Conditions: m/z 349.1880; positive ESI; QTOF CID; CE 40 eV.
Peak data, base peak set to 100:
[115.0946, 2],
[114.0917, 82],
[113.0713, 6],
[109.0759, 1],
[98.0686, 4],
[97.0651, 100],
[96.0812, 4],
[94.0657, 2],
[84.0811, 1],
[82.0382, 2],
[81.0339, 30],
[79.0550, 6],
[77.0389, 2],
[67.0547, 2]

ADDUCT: [M+H]+
FORMULA: C17H24N4O4
SMILES: N(C(=O)NCc1ccoc1)C(c1nc(C(C)C)no1)C1CCOCC1
NAME: 3-[(furan-3-yl)methyl]-1-[(oxan-4-yl)[3-(propan-2-yl)-1,2,4-oxadiazol-5-yl]methyl]urea
